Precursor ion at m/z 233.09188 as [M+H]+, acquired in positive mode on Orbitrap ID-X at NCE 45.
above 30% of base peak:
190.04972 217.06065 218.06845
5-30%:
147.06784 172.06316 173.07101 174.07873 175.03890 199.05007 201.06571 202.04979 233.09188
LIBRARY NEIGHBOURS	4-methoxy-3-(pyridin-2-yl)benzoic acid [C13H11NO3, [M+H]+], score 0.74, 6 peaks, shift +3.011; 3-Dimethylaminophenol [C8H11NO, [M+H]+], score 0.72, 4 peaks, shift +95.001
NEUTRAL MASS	232.0848
CANDIDATE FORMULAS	C10H14F2N2S (+0.1 ppm), C12H12N2O3 (-0.8 ppm), C9H16ClF3O (+1.8 ppm), C7H13ClN6O (+2.9 ppm), C7H15F3N2OS (-4.8 ppm); 8 CHNOPSFCl formulas within 5 ppm
FORMULA	C12H12N2O3
SMILES	COc1ccc(C(=O)O)cc1-c1ccnn1C
